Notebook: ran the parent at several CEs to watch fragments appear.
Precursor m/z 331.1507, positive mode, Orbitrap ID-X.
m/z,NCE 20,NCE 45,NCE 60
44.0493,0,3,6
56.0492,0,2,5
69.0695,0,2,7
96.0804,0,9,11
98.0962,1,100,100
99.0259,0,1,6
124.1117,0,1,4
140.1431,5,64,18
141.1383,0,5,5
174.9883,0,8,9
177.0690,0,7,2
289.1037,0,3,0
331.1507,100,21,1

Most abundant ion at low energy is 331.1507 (C15H27N2O2S2+); at high energy it is 98.0962 (C6H12N+).
1. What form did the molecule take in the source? [M+H]+
2. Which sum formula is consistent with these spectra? C15H26N2O2S2
3. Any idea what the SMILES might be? CCc1ccc(S(=O)(=O)NCC2CCN(C(C)C)CC2)s1
